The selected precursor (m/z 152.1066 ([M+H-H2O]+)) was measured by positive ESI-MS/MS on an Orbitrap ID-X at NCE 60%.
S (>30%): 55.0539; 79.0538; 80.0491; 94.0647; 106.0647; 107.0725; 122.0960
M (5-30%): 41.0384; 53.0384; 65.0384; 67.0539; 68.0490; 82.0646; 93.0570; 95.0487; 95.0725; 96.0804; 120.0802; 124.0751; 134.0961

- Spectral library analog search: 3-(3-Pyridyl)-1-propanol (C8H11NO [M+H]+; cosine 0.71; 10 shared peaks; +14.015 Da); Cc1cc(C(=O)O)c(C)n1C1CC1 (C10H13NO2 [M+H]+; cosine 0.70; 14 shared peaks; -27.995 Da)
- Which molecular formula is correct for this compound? C9H15NO2
- Which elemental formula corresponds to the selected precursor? C9H14NO+
- Major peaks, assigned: 107.0725 C7H9N+; 106.0647 C7H8N+; 94.0647 C6H8N+
- Output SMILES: O=C(O)C1CC2CCCCN2C1
- Compound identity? octahydroindolizine-2-carboxylic acid
